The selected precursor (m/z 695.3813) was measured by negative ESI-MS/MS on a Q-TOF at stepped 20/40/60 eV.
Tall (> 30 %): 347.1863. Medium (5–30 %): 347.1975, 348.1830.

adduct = [2M-H]-
neutral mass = 348.1950
formula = C21H24N4O
rdbe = 12
